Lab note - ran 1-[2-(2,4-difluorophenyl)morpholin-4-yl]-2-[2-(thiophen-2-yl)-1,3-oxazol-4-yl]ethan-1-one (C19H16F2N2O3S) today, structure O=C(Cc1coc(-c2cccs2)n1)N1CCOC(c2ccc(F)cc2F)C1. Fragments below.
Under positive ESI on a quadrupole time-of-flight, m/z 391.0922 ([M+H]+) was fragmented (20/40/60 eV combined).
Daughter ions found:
109.0109 70
110.9902 30
127.0356 12 C7H5F2+
136.0220 18 C7H6NS+
141.0516 6 C8H7F2+
153.0478 6
155.0552 6
156.0621 6 C8H8F2N+
164.0171 22
182.0780 18 C10H10F2N+
192.0118 13 C9H6NO2S+
200.0887 44 C10H12F2NO+
226.0680 7
235.0542 19
373.0824 21 C19H15F2N2O2S+
391.0935 100 C19H17F2N2O3S+
